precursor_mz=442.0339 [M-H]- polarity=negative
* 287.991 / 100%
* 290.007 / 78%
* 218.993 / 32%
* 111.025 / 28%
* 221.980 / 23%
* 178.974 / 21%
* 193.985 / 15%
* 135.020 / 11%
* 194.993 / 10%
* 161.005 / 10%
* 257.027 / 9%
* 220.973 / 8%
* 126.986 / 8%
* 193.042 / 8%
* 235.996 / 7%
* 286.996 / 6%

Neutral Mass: 443.0410
Formula: C20H14FN3O4S2
Smiles: O=C(COc1ccccc1F)Nc1nc(-c2cccs2)c(NC(=O)c2ccco2)s1
Instrument: Bruker timsTOF Pro 2
Collision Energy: 40 eV
Ccs: 203.5
